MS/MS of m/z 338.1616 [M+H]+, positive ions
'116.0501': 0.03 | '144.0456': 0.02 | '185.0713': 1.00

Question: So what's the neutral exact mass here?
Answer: 337.1539
Question: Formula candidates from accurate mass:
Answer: C18H19N5O2 (+1.3 ppm), C10H20F5N5O2 (+1.8 ppm), C17H24ClN3O2 (-4.1 ppm), C12H21F2N5O4 (-5.4 ppm), C12H24ClN5O4 (+7.8 ppm); 38 CHNOPSFCl formulas within 10 ppm
Question: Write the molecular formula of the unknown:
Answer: C18H19N5O2
Question: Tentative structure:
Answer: Cc1nn(-c2ccccc2)cc1C(=O)NC1CC(O)C1n1cccn1
Question: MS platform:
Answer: Bruker timsTOF Pro 2
Question: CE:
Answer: 40 eV
Question: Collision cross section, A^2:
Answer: 184.5
